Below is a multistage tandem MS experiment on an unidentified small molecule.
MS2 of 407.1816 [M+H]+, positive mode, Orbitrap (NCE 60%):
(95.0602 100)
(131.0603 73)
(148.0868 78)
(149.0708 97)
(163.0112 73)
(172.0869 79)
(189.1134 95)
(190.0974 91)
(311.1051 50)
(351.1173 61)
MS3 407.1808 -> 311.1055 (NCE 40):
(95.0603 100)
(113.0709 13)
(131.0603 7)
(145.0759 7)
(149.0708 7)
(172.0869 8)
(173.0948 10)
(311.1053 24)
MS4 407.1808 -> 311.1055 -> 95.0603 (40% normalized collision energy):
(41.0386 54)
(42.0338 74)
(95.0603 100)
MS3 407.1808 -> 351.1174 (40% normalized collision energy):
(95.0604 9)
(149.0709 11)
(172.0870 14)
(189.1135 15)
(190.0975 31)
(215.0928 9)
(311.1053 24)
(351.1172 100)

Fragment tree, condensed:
C19H22F3N6O+ -(C4H10F2)-> C15H12FN6O+ -(C10H5FN4O)-> C5H7N2+
C19H22F3N6O+ -(C4H8)-> C15H14F3N6O+
Formula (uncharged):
C19H21F3N6O
Which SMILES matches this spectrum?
Cc1cc(C)n(-c2ccc(NC(=O)c3cnn(C(C)(C)C)c3C(F)(F)F)cn2)n1
